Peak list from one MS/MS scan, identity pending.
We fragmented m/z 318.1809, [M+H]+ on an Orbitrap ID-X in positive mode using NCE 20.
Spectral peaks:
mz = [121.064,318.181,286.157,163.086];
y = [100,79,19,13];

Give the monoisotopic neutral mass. 317.1739. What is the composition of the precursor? C17H24N3O3+. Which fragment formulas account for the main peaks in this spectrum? 163.086 C9H11N2O+; 121.064 C8H9O+. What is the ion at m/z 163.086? C9H11N2O+. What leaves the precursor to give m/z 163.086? C8H13NO2. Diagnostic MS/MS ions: 121.064 = methoxybenzyl. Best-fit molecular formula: C17H23N3O3. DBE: 8. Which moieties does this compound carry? methoxy, secondary amine, benzene ring, piperidine. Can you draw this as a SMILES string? COCC1(c2nc(Cc3ccc(OC)cc3)no2)CCNCC1.
